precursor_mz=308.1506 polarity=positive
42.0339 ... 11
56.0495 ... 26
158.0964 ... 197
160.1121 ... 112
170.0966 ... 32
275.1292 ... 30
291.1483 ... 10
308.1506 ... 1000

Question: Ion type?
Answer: [M+H]+
Question: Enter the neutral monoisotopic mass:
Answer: 307.1433
Question: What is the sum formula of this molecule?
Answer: C17H17N5O
Question: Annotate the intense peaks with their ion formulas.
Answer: 275.1292 C17H15N4+; 160.1121 C11H14N+; 158.0964 C11H12N+
Question: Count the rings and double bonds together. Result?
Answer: 12
Question: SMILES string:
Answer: c1ccc(C2(c3nc(-c4ccncn4)no3)CCNCC2)cc1
Question: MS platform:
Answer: Orbitrap ID-X
Question: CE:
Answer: NCE 20
